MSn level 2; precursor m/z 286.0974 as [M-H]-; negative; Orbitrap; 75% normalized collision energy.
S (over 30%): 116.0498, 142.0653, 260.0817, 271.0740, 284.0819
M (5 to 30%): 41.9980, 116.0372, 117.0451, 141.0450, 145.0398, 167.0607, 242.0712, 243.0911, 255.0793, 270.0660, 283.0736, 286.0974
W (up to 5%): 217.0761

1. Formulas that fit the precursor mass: C13H13F4N3 (+0.4 ppm), C9H19ClFN3O4 (-0.5 ppm), C11H18N3O4P (+4.1 ppm), C18H13N3O (-4.1 ppm), C10H20ClF2N3S (+4.3 ppm); 16 CHNOPSFCl formulas within 5 ppm
2. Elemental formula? C18H13N3O
3. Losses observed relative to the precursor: C2H2 (acetylene) to 260.0817
4. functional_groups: benzene ring; pyridine; indole
5. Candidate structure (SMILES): O=c1c2cnccc2cc2n1CCc1c-2[nH]c2ccccc12
6. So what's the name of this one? Parvine
7. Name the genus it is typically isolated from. Sarcocephalus
